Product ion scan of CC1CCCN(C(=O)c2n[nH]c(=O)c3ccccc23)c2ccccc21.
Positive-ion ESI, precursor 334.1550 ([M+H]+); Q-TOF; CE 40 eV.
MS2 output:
90.0345 : 121 <C6H4N+>; 117.0453 : 177 <C7H5N2+>; 120.0817 : 35 <C8H10N+>; 145.0403 : 999 <C8H5N2O+>; 162.1284 : 133 <C11H16N+>; 173.0353 : 369 <C9H5N2O2+>; 188.1075 : 29 <C12H14NO+>
CCS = 173.4
